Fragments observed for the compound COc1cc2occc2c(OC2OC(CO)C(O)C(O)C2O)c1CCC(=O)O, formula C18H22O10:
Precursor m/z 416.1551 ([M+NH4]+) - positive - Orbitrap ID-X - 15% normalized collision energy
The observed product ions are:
177.0552 6
180.0869 2
187.0392 3
219.0656 100
237.0762 58
